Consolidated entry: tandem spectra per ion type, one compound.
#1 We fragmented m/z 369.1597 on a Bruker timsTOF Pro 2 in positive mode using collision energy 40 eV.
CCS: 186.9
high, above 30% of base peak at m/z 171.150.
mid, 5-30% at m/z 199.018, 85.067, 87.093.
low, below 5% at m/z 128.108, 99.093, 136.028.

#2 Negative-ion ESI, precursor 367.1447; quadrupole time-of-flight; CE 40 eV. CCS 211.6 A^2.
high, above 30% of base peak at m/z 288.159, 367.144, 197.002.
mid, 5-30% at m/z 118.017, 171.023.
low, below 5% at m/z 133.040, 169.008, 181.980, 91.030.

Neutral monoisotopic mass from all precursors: 368.1524 from 369.1597 as [M+H]+, 368.1520 from 367.1447 as [M-H]-.
Formula: C16H24N4O4S. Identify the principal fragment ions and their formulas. from the [M-H]- precursor, 288.159 C15H20N4O2-, 197.002 C7H5N2O3S-, 171.023 C6H7N2O2S-, 169.008 C6H5N2O2S-, 133.040 C7H5N2O-. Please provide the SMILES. CS(=O)(=O)c1ccc(NC(=O)N2CCN(CC3CCCO3)CC2)cn1.
